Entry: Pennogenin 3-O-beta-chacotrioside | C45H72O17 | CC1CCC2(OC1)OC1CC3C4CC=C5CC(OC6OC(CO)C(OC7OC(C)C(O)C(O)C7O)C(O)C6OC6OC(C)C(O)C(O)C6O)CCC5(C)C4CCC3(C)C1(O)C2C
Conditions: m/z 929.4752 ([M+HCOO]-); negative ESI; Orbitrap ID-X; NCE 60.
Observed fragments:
59.013 (100, C2H3O2-), 71.013 (69, C3H3O2-), 73.029 (33, C3H5O2-), 85.029 (39, C4H5O2-), 89.024 (52, C3H5O3-), 101.024 (42, C4H5O3-), 113.024 (28, C5H5O3-)
